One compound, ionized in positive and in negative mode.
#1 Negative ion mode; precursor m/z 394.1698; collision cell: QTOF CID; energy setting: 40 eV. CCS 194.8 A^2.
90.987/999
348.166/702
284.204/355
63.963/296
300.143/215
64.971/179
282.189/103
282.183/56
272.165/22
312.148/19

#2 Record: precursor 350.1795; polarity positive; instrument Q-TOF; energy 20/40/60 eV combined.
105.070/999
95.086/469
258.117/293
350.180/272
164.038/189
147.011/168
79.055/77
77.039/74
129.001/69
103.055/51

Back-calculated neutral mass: 349.1716 from 394.1698 as [M+HCOO]-; 349.1722 from 350.1795 as [M+H]+.
Q: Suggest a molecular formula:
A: C19H27NO3S
Q: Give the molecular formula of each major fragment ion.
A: from the [M+H]+ precursor, 258.117 C12H20NO3S+; 164.038 C5H10NO3S+; 147.011 C5H7O3S+; 105.070 C8H9+; 95.086 C7H11+
Q: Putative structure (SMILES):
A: Cc1ccccc1C1(CNC(=O)C2CCS(=O)(=O)C2)CCCCC1
